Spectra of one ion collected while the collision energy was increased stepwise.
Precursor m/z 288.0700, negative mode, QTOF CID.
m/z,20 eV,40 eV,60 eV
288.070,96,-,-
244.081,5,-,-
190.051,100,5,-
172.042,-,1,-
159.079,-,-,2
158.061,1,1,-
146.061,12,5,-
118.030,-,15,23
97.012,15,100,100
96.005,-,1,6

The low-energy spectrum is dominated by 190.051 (C10H8NO3-), the high-energy spectrum by 97.012 (C5H5S-).
Adduct: [M-H]-
Fragments: 190.051 C10H8NO3-, 146.061 C9H8NO-, 118.030 C7H4NO-, 97.012 C5H5S-
Formula: C15H15NO3S
Smiles: Cc1ccc(C(=O)Nc2ccc(CCC(=O)O)cc2)s1
